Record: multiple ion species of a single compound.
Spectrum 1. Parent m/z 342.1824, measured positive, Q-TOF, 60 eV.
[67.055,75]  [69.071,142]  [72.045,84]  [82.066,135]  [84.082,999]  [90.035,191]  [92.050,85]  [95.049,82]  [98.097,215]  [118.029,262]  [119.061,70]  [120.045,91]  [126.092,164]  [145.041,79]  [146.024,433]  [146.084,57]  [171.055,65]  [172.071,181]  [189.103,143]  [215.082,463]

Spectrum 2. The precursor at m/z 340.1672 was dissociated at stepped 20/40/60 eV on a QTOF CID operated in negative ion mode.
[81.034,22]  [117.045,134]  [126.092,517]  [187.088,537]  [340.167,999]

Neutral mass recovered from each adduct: 341.1751 from 342.1824 as [M+H]+; 341.1745 from 340.1672 as [M-H]-.
FORMULA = C19H23N3O3
FRAGMENTS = from the [M+H]+ precursor, 215.082 C12H11N2O2+, 118.029 C7H4NO+, 98.097 C6H12N+, 90.035 C6H4N+, 84.082 C5H10N+
SMILES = Cc1nc(-c2cccc(NC(=O)C3CCCCN(C)C3=O)c2)oc1C
NAME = N-[3-(4,5-dimethyl-1,3-oxazol-2-yl)phenyl]-1-methyl-2-oxoazepane-3-carboxamide
